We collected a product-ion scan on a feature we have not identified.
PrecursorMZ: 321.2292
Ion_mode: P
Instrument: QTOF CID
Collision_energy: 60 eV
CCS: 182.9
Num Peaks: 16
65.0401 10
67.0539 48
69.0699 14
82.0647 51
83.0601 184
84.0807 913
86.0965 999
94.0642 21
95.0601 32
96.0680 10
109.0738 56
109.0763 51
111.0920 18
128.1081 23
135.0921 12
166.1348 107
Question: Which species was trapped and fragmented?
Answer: [M+H]+
Question: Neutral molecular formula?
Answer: C17H28N4O2
Question: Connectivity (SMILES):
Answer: CC(=O)NC(CC(C)C)C(=O)N1CCC(c2c[nH]nc2C)CC1
